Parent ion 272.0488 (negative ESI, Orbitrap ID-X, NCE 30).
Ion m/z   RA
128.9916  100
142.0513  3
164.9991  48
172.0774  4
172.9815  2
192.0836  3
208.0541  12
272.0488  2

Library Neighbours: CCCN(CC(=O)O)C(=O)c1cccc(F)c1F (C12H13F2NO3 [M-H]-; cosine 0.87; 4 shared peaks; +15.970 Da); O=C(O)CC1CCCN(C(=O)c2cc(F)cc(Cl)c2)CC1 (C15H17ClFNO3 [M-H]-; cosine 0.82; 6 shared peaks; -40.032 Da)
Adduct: [M-H]-
Formula: C12H13ClFNO3
Smiles: CC(C)C(NC(=O)c1cc(Cl)ccc1F)C(=O)O
